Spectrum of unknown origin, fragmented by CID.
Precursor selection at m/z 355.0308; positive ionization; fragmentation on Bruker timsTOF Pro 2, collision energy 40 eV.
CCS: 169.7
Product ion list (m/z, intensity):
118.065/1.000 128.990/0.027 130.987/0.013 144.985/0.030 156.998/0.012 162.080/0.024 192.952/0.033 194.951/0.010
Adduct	[M+H]+
Neutral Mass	354.0241
Precursor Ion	C15H13ClFN2O3S+
Fragments	192.952 C6H3ClFO2S+; 118.065 C8H8N+
Formula	C15H12ClFN2O3S
Rdbe	10
Groups	amide; aniline nitrogen; sulfonamide; benzene ring; aryl fluoride; aryl chloride
Smiles	NC(=O)C1Cc2ccccc2N1S(=O)(=O)c1ccc(F)cc1Cl
Name	(2S)-1-(2-chloro-4-fluorobenzenesulfonyl)-2,3-dihydro-1H-indole-2-carboxamide
